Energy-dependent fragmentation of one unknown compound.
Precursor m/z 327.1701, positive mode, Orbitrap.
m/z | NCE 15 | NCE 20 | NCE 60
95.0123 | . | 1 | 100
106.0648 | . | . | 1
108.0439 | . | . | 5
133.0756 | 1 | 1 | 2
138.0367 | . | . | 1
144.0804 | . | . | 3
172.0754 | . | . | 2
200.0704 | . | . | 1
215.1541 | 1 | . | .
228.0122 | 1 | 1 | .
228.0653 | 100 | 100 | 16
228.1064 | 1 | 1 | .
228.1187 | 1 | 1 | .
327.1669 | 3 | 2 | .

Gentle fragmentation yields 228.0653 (C13H10NO3+) as the main ion, while stronger fragmentation makes 95.0123 (C5H3O2+) the main ion.
Which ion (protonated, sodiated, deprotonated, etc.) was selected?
[M+H]+
For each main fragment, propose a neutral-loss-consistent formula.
228.0653 C13H10NO3+; 95.0123 C5H3O2+
Formula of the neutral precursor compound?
C19H22N2O3
Putative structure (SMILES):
CN(C(=O)c1ccco1)c1ccccc1C(=O)NC1CCCCC1
